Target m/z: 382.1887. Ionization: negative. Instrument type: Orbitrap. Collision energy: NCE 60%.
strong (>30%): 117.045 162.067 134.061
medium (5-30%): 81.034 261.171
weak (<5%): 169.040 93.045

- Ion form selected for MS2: [M-H]-
- Determine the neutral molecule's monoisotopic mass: 383.1957
- Chemical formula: C20H25N5O3
- Precursor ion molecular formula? C20H24N5O3-
- Which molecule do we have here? 5-{4-[2-cyclopropyl-3-(3-methylpiperidin-1-yl)-3-oxopropyl]-1H-1,2,3-triazol-1-yl}pyridine-3-carboxylic acid
- Which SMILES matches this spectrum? CC1CCCN(C(=O)C(Cc2cn(-c3cncc(C(=O)O)c3)nn2)C2CC2)C1
